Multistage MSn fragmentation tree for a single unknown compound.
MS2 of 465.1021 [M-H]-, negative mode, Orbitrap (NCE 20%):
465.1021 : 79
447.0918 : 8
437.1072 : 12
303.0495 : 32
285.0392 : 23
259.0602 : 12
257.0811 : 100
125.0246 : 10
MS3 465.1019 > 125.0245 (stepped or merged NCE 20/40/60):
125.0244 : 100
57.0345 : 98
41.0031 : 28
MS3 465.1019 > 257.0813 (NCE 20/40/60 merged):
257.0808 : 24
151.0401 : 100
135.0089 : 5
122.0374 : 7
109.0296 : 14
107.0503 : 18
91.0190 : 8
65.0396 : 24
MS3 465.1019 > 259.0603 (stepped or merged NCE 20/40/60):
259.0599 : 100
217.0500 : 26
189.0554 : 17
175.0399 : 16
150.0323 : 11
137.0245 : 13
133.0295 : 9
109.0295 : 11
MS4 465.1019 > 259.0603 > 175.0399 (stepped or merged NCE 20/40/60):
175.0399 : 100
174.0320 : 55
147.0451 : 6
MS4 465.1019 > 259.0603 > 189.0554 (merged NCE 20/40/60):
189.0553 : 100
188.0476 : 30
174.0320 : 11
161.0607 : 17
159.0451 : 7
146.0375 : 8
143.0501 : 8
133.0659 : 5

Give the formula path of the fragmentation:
C21H21O12- -(C15H16O9)-> C6H5O3-
C21H21O12- -(C6H8O8)-> C15H13O4-
C21H21O12- -(C7H10O7)-> C14H11O5- -(C4H4O2)-> C10H7O3-
C21H21O12- -(C7H10O7)-> C14H11O5- -(C3H2O2)-> C11H9O3-
Question: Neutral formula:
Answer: C21H22O12
Question: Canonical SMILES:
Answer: O=C1c2c(O)cc(O)cc2OC(c2ccc(O)c(OC3OC(CO)C(O)C(O)C3O)c2)C1O
Question: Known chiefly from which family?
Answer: Pinaceae
